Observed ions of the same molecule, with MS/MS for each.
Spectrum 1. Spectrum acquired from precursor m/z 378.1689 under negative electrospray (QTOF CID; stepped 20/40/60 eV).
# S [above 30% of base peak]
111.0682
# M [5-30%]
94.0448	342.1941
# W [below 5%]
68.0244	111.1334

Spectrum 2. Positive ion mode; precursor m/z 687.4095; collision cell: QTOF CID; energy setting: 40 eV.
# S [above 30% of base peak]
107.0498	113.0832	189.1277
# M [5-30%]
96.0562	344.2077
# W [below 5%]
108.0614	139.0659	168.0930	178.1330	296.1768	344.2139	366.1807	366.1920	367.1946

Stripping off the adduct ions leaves 343.1995 from 378.1689 as [M+Cl]-; 343.2011 from 687.4095 as [2M+H]+.
formula	C18H25N5O2
fragments	from the [M+Cl]- precursor, 342.1941 C18H24N5O2-; 111.0682 C4H7N4-; 68.0244 C2H2N3-
smiles	CC(NC(=O)NCc1ccc(OC2CCCCC2)cc1)c1nc[nH]n1
name	1-{[4-(cyclohexyloxy)phenyl]methyl}-3-[1-(1H-1,2,4-triazol-3-yl)ethyl]urea
